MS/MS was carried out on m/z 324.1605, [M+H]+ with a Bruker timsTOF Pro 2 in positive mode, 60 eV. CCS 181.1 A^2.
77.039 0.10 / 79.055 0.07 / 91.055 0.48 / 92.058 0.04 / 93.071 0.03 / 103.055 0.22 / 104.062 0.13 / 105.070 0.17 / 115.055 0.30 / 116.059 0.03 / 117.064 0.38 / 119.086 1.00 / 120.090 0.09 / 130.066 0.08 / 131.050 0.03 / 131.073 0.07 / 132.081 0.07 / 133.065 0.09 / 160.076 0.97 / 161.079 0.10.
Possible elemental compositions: C20H21NO3 (+3.3 ppm), C12H22F5NO3 (+3.8 ppm), C18H18FN5 (-4.3 ppm), C8H21F4N7S (+5.2 ppm); 31 CHNOPSFCl formulas within 10 ppm. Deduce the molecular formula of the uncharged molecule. C20H21NO3. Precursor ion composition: C20H22NO3+. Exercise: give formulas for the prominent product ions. 160.076 C10H10NO+; 119.086 C9H11+; 115.055 C9H7+; 105.070 C8H9+; 104.062 C8H8+; 103.055 C8H7+; 91.055 C7H7+; 77.039 C6H5+. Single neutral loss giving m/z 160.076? C10H12O2. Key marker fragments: 91.055 = benzyl/tropylium, 77.039 = phenyl. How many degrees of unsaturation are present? 11. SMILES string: Cc1ccc(CC(=O)N2CCc3cccc(C(=O)O)c3C2)cc1C. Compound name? 2-[2-(3,4-dimethylphenyl)acetyl]-1,2,3,4-tetrahydroisoquinoline-8-carboxylic acid.
